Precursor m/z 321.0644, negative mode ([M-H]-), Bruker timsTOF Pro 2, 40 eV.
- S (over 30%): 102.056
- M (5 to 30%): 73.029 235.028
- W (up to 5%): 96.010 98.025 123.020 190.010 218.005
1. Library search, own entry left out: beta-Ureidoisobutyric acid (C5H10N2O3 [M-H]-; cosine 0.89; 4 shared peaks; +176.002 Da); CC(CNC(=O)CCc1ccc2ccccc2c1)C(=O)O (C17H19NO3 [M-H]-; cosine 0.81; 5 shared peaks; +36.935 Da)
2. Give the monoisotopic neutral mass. 322.0720
3. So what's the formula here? C15H15ClN2O4
4. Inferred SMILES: CC(CNC(=O)Cc1coc(-c2ccc(Cl)cc2)n1)C(=O)O
